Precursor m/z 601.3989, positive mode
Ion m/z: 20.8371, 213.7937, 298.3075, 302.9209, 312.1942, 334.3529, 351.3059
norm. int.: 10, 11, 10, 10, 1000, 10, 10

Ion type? [2M+Na]+. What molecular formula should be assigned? C18H27NO2. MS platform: Bruker timsTOF Pro 2. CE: 20 eV. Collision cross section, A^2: 274.9.
